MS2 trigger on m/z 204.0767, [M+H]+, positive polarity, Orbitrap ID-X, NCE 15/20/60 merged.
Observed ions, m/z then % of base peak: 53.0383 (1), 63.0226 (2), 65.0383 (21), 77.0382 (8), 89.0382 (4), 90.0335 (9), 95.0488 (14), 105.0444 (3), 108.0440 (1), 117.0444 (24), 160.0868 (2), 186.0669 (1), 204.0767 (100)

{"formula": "C10H9N3O2", "smiles": "C(=O)(O)c1nc(C)n(-c2ccccc2)n1"}
